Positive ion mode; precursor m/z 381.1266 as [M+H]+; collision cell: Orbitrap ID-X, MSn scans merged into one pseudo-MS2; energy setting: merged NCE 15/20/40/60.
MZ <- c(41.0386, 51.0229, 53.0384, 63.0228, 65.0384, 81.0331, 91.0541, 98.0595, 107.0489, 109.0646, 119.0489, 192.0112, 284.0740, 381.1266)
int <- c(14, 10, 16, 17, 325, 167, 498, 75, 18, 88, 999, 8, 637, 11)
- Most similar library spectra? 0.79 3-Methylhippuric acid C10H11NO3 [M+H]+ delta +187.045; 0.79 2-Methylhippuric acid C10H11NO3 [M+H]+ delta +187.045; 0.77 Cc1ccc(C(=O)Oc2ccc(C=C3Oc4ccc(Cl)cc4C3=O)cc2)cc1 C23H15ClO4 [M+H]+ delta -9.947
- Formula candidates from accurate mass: C21H20N2O3S (-0.4 ppm), C29H16O (-2.1 ppm), C14H14F6N6 (+2.4 ppm); 70 CHNOPSFCl formulas within 5 ppm
- Top-ranked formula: C21H20N2O3S
- Write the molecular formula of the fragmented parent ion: C21H21N2O3S+
- Label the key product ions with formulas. 284.0740 C16H14NO2S+; 119.0489 C8H7O+; 91.0541 C7H7+
- RDB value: 13
- Key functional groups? amide, benzene ring, furan, thiophene
- Candidate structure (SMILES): Cc1ccccc1C(=O)Nc1sc2c(c1C(=O)NCc1ccco1)CCC2
